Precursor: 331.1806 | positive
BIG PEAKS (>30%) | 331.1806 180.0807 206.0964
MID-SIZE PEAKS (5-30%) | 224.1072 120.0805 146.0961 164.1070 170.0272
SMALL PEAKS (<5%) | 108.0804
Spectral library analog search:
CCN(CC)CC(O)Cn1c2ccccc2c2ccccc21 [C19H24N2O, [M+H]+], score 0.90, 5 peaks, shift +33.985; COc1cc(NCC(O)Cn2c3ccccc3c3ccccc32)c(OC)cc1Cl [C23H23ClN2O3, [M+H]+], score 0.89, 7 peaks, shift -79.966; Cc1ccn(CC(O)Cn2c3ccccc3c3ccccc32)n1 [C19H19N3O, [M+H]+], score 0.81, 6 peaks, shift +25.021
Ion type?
[M+H]+
Formulas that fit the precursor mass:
C22H22N2O (+0.3 ppm), C14H23F5N2O (+0.8 ppm), C10H25F2N6O2P (-3.5 ppm), C17H22F4N2 (+4.3 ppm); 17 CHNOPSFCl formulas within 5 ppm
Proposed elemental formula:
C22H22N2O
Formula, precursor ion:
C22H23N2O+
Label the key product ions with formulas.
224.1072 C15H14NO+; 206.0964 C15H12N+; 180.0807 C13H10N+; 164.1070 C10H14NO+; 146.0961 C10H12N+; 120.0805 C8H10N+; 108.0804 C7H10N+
What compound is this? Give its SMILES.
Cc1ccc(NCC(O)Cn2c3ccccc3c3ccccc32)cc1
Instrument:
Orbitrap ID-X
CE:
NCE 20
